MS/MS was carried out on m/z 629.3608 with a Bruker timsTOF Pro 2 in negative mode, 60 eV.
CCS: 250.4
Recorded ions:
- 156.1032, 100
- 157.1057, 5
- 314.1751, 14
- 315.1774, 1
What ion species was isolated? [2M-H]-
Composition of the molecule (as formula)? C19H25NO3
Q: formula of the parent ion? C38H49N2O6-
Which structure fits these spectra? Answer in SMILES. O=C(O)CCC1CCCN(C(=O)Cc2ccc3c(c2)CCC3)C1
State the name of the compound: 3-{1-[2-(2,3-dihydro-1H-inden-5-yl)acetyl]piperidin-3-yl}propanoic acid
